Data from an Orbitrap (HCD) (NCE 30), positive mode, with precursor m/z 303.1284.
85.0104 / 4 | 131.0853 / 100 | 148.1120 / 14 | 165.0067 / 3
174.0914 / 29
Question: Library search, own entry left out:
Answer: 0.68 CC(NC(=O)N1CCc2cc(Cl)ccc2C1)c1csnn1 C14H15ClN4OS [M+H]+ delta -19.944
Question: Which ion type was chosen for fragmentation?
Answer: [M+H]+
Question: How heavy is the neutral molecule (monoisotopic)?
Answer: 302.1201
Question: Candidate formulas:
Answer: C20H15FN2 (-2.7 ppm), C15H24ClO2P (+2.9 ppm), C9H17F3N4O4 (+3.1 ppm), C15H18N4OS (+3.3 ppm); 19 CHNOPSFCl formulas within 5 ppm
Question: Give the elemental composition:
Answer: C15H18N4OS
Question: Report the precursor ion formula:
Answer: C15H19N4OS+
Question: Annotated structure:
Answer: CC(NC(=O)N1Cc2ccccc2CC1C)c1csnn1
